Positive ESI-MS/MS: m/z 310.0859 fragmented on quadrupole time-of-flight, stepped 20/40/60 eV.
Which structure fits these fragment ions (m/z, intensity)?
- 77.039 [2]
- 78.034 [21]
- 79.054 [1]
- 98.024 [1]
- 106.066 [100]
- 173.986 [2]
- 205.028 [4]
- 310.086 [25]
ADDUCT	[M+H]+
FORMULA	C13H15N3O4S
GROUPS	amide; sulfonamide; pyridine; furan
SMILES	CNS(=O)(=O)c1ccc(C(=O)NC(C)c2ccccn2)o1
NAME	5-(methylsulfamoyl)-N-[1-(pyridin-2-yl)ethyl]furan-2-carboxamide
